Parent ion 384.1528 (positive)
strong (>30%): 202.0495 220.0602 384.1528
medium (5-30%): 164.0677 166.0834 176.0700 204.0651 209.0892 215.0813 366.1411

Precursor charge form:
[M+H]+
Which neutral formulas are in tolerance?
C18H20F3N3O3 (-0.4 ppm), C15H24ClF6NO (+1.2 ppm), C10H24F3N5O5S (+1.3 ppm); 50 CHNOPSFCl formulas within 5 ppm
Predicted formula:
C18H20F3N3O3
What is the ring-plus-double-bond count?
9
Resolved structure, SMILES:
COc1ccc(-c2ocnc2C(=O)NCC2CCN(CC(F)(F)F)C2)cc1
Instrument:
Orbitrap ID-X
CE:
NCE 20
